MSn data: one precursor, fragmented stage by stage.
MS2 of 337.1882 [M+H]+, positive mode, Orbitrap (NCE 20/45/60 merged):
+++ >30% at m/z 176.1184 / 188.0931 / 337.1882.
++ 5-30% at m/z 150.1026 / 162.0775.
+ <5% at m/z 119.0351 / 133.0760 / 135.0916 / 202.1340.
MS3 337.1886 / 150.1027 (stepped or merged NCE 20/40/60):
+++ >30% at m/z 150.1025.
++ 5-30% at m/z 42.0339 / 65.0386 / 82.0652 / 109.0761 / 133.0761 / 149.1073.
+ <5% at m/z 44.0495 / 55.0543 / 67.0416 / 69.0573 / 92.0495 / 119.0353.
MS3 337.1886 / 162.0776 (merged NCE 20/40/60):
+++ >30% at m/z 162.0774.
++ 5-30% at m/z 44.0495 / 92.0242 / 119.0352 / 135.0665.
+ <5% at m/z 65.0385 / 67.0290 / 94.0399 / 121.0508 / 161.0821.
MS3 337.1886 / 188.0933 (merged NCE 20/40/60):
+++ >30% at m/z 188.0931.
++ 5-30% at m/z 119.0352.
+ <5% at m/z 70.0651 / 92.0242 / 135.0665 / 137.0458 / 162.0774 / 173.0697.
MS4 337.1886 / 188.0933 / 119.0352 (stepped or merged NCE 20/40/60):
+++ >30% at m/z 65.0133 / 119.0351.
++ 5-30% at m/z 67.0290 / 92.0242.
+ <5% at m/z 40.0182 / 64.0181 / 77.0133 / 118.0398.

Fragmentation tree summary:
C17H21N8+, minus C9H9N5 gives C8H12N3+
C17H21N8+, minus C10H13N3 gives C7H8N5+
C17H21N8+, minus C8H11N3 gives C9H10N5+, minus C4H7N gives C5H3N4+
FORMULA	C17H20N8
NAME	6-(4-{2-methyl-5H,6H,7H-cyclopenta[d]pyrimidin-4-yl}piperazin-1-yl)-9H-purine
SMILES	c1nc(N2CCN(c3nc(C)nc4c3CCC4)CC2)c2[nH]cnc2n1
